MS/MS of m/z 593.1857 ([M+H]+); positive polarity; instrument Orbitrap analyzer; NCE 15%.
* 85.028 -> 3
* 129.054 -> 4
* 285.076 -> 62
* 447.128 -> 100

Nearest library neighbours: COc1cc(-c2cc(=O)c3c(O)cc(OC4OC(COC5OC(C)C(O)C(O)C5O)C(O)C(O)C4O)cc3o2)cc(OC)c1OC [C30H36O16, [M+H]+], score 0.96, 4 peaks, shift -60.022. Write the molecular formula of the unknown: C28H32O14. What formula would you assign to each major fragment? 447.128 C22H23O10+, 285.076 C16H13O5+, 129.054 C6H9O3+, 85.028 C4H5O2+. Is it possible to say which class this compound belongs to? Isoflavonoids / Isoflavonoid O-glycosides. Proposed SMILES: COc1ccc(-c2coc3cc(OC4OC(COC5OC(C)C(O)C(O)C5O)C(O)C(O)C4O)cc(O)c3c2=O)cc1.
